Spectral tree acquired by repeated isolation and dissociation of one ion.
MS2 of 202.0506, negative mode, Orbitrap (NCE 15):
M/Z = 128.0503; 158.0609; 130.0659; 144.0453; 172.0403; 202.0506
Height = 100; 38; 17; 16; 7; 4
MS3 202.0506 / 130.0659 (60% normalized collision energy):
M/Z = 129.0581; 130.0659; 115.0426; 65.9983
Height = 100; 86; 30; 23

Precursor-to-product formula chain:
C11H8NO3-, minus C2O3 gives C9H8N-
{"adduct": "[M-H]-", "formula": "C11H9NO3", "smiles": "COc1c(C(=O)O)cnc2ccccc12", "name": "4-methoxyquinoline-3-carboxylic acid"}
